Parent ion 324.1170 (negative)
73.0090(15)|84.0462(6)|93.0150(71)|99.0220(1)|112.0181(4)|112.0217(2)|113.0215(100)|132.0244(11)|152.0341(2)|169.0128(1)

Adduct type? [M-H]-
Composition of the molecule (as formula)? C15H17F2N3O3
MS2 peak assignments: 132.0244 C8H3FN-, 113.0215 C6H3F2-, 93.0150 C6H2F-, 84.0462 C4H6NO-
Chemical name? 3,4-difluoro-N-[2-(4-methyl-5-oxo-1,4-diazepan-1-yl)-2-oxoethyl]benzamide
Write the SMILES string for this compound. c1(F)ccc(C(=O)NCC(=O)N2CCC(=O)N(C)CC2)cc1F
Instrument: Bruker timsTOF Pro 2
Which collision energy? 60 eV
Collision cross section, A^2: 171.9
